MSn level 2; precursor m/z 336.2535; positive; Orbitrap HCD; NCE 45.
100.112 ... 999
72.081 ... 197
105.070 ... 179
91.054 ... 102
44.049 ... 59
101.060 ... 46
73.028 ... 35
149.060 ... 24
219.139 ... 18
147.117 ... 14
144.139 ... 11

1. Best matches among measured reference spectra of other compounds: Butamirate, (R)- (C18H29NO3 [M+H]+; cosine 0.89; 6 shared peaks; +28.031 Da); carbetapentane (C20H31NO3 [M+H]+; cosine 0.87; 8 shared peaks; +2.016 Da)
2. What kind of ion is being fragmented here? [M+H]+
3. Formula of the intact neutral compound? C20H33NO3
4. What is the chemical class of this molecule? Phenylpropanes
5. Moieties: ester, tertiary amine, benzene ring
6. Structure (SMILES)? CCN(CC)CCOCCOC(=O)C(CC)(CC)c1ccccc1
7. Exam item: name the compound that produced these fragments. Oxeladin
